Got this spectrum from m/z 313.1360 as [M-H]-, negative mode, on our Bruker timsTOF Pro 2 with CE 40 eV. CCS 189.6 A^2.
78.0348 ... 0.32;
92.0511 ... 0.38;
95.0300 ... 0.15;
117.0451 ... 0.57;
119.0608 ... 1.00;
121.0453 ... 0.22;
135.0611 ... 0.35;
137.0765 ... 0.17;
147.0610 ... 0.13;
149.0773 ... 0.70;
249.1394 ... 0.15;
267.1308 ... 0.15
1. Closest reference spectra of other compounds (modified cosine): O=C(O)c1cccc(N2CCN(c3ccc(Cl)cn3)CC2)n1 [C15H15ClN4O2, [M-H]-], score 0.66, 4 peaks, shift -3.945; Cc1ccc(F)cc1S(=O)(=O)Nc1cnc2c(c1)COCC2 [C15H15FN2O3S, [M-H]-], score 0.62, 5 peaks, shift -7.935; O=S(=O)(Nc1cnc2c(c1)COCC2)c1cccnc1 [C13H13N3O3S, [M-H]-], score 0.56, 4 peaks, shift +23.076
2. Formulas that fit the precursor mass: C18H19FN2O2 (+0.7 ppm), C10H18N8O4 (-5.8 ppm), C12H21F3N2O4 (-6.6 ppm); 39 CHNOPSFCl formulas within 10 ppm
3. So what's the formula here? C18H19FN2O2
4. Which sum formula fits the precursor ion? C18H18FN2O2-
5. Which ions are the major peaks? 149.0773 C10H10F-, 137.0765 C9H10F-, 135.0611 C9H8F-, 121.0453 C8H6F-, 119.0608 C7H7N2-, 117.0451 C7H5N2-, 92.0511 C6H6N-, 78.0348 C5H4N-
6. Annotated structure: OC(=O)c1cncc(CN2CCC(c3cccc(F)c3)CC2)c1
